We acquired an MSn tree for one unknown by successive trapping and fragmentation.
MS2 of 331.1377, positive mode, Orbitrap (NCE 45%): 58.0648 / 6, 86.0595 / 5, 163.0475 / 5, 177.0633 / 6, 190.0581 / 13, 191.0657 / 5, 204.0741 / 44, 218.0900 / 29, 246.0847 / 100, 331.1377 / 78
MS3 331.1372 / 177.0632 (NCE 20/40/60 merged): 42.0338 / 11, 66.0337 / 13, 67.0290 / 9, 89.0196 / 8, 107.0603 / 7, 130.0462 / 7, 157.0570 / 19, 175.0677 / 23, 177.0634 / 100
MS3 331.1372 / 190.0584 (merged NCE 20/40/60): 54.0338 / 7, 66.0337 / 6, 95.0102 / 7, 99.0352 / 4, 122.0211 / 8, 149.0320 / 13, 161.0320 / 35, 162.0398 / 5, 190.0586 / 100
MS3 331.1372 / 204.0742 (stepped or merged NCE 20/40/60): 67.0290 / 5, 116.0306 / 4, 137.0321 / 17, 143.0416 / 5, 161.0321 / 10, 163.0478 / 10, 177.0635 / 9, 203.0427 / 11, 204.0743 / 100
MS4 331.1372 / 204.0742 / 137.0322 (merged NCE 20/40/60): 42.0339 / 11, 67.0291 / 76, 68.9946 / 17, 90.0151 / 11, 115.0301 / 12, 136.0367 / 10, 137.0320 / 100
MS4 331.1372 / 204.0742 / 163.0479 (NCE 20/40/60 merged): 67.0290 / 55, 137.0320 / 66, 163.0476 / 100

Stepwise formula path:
C14H18F3N4O2+, minus C7H11NO2 gives C7H7F3N3+
C14H18F3N4O2+, minus C6H9NO2 gives C8H9F3N3+, minus C2H3N gives C6H6F3N2+
So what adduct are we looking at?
[M+H]+
Molecular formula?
C14H17F3N4O2
Annotated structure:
n1c(N2CCOC(C(=O)NC3CC3)C2)cc(C(F)(F)F)nc1C
